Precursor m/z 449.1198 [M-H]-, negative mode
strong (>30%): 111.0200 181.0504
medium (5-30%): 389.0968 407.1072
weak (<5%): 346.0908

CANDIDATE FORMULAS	C20H22N2O10 (-0.8 ppm), C26H20F2O5 (-1.8 ppm), C24H19F5O3 (+3.6 ppm); 151 CHNOPSFCl formulas within 5 ppm
FORMULA	C20H22N2O10
CLASS	Nucleosides, nucleotides, and analogues > Pyrimidine nucleosides
NP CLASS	Carbohydrates / Nucleosides
SMILES	OCC1OC(n2ccc(=O)[nH]c2=O)C(OC(C)=O)C1OC(=O)c1c(C)cc(O)cc1OC
NAME	kipukasin B
INSTRUMENT	Orbitrap ID-X
COLLISION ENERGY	20% (normalized)
